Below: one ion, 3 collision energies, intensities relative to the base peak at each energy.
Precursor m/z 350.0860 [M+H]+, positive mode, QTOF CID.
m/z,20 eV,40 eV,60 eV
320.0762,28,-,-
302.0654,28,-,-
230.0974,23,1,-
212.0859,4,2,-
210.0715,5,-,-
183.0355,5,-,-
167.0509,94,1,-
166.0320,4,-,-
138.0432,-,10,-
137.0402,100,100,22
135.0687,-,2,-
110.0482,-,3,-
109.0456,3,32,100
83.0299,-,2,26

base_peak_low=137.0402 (C8H6FO+); base_peak_high=109.0456 (C7H6F+)
Exercise: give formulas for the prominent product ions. 320.0762 C16H15FNO3S+, 302.0654 C16H13FNO2S+, 167.0509 C9H8FO2+, 137.0402 C8H6FO+, 109.0456 C7H6F+, 83.0299 C5H4F+. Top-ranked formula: C17H16FNO4S. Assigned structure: O=C(CS(=O)Cc1cc(F)cc2c1OCOC2)Nc1ccccc1.
